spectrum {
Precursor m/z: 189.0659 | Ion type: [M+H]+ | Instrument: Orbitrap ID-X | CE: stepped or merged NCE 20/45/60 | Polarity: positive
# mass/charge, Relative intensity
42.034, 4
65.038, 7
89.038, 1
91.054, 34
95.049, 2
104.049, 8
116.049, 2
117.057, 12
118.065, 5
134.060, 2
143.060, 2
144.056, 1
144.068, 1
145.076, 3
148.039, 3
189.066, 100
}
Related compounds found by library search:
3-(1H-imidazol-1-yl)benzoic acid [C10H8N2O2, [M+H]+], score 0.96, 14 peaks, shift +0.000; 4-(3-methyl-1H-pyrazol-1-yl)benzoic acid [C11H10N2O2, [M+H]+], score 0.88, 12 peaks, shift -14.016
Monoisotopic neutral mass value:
188.0586
Neutral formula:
C10H8N2O2
Q: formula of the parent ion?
C10H9N2O2+
Proposed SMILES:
c1cc(-n2ccnc2)ccc1C(=O)O
Identify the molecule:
4-(1H-Imidazol-1-yl)benzoic acid
